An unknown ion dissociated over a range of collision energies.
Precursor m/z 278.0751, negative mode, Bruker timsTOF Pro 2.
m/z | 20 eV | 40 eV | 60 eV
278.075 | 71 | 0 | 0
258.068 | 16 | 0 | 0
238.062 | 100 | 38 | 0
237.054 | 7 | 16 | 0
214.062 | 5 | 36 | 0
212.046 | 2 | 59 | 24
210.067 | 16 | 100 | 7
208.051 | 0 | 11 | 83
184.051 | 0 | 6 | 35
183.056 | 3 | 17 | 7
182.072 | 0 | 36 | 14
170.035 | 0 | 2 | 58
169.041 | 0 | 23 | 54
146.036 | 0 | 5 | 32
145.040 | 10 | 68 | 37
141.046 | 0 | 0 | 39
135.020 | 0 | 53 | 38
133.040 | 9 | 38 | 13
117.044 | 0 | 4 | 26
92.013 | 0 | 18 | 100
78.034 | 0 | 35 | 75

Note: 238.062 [C13H8N3O2-] is the top peak at low CE, replaced by 92.013 [C5H2NO-] once the energy is high.
ADDUCT: [M-H]-
FORMULA: C13H11F2N3O2
SMILES: O=C(Nc1cccc(OCC(F)F)n1)c1ccncc1
